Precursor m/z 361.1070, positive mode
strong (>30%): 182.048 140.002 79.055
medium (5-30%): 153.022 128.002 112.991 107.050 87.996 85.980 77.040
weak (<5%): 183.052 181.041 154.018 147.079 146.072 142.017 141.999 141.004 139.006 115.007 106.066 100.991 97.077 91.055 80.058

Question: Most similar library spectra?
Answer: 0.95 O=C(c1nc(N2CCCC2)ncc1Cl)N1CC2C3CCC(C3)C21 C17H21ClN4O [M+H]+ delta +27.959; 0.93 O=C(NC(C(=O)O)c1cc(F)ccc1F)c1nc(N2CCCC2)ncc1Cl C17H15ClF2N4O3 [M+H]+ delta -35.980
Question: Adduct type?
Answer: [M+H]+
Question: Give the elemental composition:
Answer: C17H17ClN4O3
Question: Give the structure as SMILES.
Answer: C1CCCN1c1ncc(Cl)c(C(=O)NC(C(=O)O)c2ccccc2)n1
Question: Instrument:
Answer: Bruker timsTOF Pro 2
Question: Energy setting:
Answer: 60 eV
Question: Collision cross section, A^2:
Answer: 187.5
